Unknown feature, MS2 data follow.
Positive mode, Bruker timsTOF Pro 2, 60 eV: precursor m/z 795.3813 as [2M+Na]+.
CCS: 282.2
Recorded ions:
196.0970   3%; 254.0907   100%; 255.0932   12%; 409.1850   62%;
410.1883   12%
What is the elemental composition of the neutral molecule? C20H26N4O4. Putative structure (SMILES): Cc1ccc(-n2nnc(CC(=O)N(CCC(=O)O)C3CCOCC3)c2C)cc1. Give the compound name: 3-{2-[5-methyl-1-(4-methylphenyl)-1H-1,2,3-triazol-4-yl]-N-(oxan-4-yl)acetamido}propanoic acid.
